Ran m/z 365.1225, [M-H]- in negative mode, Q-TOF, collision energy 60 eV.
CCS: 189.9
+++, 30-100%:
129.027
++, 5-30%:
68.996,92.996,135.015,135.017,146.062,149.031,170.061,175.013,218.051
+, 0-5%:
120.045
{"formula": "C17H17F3N4O2", "smiles": "O=C(Cn1ccc(C(F)(F)F)n1)N1CCN(C(=O)c2ccccc2)CC1"}
